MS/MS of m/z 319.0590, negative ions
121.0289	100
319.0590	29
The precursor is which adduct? [M+Cl]-. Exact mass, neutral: 284.0896. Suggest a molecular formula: C13H16O7. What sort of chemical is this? Carbohydrates and carbohydrate conjugates. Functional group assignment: aldehyde; alcohol; glycoside; benzene ring. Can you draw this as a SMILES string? O=Cc1ccc(OC2OC(CO)C(O)C(O)C2O)cc1. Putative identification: Helicide. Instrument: Orbitrap ID-X. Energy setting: 15% (normalized).
